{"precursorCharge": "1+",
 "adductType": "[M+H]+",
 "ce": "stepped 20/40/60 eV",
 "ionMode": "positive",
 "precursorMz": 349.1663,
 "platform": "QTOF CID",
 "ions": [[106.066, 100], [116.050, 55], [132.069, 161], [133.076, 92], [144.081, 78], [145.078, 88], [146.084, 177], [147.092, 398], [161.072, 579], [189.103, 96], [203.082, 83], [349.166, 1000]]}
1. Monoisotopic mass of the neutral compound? 348.1586
2. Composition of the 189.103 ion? C11H13N2O+
3. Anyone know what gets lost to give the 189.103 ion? C9H8N2O
4. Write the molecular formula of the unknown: C20H20N4O2
5. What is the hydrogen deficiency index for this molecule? 13
6. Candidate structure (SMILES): Cc1c(CCC(=O)Nc2ccc3ccn(C)c3c2)c(C)[nH]c(=O)c1C#N
